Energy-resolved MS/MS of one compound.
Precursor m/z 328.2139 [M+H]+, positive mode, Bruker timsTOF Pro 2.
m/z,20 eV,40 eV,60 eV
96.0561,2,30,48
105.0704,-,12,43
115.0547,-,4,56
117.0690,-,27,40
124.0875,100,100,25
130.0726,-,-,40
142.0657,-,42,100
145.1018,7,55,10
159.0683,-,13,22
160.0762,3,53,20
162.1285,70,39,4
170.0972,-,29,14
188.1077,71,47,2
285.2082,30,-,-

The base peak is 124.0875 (C6H10N3+) when the collision energy is low and 142.0657 (C10H8N+) when it is high.
Which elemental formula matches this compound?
C18H25N5O
Compound:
6-ethyl-N-[(2-ethyl-5-methyl-2H-1,2,3-triazol-4-yl)methyl]-1,2,3,4-tetrahydroisoquinoline-2-carboxamide
Best-matching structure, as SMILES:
c1(CNC(=O)N2CCc3cc(CC)ccc3C2)nn(CC)nc1C
